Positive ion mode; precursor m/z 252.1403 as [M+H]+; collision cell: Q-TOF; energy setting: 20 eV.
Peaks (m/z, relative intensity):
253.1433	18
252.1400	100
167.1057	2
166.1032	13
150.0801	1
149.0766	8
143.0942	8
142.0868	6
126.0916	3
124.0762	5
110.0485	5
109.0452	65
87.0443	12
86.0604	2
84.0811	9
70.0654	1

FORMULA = C14H18FNO2
GROUPS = carboxylic acid, tertiary amine, benzene ring, aryl fluoride
SMILES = O=C(O)CCCN(Cc1cccc(F)c1)C1CC1
